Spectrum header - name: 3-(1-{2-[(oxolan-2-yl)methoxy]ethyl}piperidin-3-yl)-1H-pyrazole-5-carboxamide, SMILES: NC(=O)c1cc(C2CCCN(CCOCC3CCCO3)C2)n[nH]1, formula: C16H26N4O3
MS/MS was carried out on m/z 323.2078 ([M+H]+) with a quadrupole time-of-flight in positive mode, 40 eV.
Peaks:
```
> 204.1140: 100 = C11H14N3O+
> 306.1817: 13 = C16H24N3O3+
> 222.1269: 8
> 221.1402: 6 = C11H17N4O+
> 206.1294: 4 = C11H16N3O+
> 161.0727: 3 = C9H9N2O+
> 120.0817: 3 = C8H10N+
> 91.0546: 3 = C7H7+
> 148.1130: 2 = C10H14N+
```
